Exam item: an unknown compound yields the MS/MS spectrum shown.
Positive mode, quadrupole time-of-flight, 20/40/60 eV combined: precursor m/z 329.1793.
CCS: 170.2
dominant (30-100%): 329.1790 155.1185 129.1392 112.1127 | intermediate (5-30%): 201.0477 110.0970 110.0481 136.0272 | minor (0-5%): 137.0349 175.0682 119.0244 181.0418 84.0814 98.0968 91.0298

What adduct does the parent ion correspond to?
[M+H]+
Candidate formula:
C15H22F2N4O2
Compound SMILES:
CN1CCCC(CNC(=O)Nc2cccnc2OCC(F)F)C1
